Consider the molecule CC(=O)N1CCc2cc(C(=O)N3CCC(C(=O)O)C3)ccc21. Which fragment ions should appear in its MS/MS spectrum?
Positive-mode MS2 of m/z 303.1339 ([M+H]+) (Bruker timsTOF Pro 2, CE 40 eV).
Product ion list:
118.065 10
146.061 100
188.071 32
